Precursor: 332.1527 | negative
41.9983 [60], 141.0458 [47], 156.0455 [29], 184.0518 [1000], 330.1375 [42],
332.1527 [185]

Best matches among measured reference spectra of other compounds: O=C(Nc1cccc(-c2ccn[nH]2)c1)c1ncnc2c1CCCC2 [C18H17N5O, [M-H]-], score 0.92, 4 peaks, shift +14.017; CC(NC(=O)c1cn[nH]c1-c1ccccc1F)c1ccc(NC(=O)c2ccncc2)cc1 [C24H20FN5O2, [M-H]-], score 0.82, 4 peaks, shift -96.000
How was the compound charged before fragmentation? [M-H]-
Enter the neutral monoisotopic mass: 333.1590
Formula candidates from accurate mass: C13H24ClF4N3 (+1.5 ppm), C18H24ClN3O (-2.4 ppm), C19H19N5O (+3.1 ppm), C11H23F4N5S (-3.2 ppm); 17 CHNOPSFCl formulas within 5 ppm
State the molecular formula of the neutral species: C19H19N5O
Which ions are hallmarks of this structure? 41.9983 = cyanate
Translate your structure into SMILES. O=C(Nc1cccc(-c2ccn[nH]2)c1)c1ccc(N2CCCC2)nc1
Instrument: Orbitrap ID-X
CE: NCE 45%
